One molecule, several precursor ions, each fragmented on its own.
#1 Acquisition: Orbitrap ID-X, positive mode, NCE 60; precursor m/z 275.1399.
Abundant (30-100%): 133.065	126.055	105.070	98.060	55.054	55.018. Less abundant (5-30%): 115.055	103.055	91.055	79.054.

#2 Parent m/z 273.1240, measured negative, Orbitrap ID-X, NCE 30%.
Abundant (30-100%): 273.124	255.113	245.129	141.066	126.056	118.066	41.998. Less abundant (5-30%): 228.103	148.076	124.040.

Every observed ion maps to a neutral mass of 274.1326 from 275.1399 as [M+H]+; 274.1313 from 273.1240 as [M-H]-.
FORMULA	C15H18N2O3
FRAGMENTS	from the [M+H]+ precursor, 133.065 C9H9O+; 126.055 C6H8NO2+; 105.070 C8H9+; 98.060 C5H8NO+; 55.018 C3H3O+
SMILES	N1CCC(C(=O)NC2c3ccccc3CC2O)CC1=O
